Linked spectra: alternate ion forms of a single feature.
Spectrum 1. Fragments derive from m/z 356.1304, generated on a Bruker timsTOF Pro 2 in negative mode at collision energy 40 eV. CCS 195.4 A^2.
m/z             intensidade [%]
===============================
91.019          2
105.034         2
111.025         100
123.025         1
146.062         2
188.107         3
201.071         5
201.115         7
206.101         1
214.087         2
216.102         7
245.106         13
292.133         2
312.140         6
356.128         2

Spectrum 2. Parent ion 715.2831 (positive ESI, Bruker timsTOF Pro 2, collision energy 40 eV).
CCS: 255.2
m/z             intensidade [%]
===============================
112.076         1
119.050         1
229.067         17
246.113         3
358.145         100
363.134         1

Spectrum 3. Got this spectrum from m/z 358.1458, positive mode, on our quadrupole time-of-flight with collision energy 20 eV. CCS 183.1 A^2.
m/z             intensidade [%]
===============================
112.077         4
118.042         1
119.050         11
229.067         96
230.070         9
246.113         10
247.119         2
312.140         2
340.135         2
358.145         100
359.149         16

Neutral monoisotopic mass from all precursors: 357.1377 from 356.1304 as [M-H]-; 357.1379 from 715.2831 as [2M+H]+; 357.1385 from 358.1458 as [M+H]+.
Formula	C20H20FNO4
Fragments	from the [M-H]- precursor, 312.140 C19H19FNO2-, 216.102 C13H14NO2-, 188.107 C12H14NO-
Smiles	O=C(O)C1CCN(C(=O)c2cccc(COc3cccc(F)c3)c2)CC1
